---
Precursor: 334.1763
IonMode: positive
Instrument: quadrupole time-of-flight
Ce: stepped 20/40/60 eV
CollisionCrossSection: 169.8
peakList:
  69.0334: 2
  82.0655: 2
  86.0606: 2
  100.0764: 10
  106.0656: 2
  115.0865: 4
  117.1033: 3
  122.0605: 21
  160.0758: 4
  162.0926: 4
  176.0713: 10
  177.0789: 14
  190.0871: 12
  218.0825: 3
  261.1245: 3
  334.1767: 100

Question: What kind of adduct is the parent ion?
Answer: [M+H]+
Question: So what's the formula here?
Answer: C17H23N3O4
Question: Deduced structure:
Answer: NCC1CN(C(=O)COc2ccc(N3CCCC3=O)cc2)CCO1
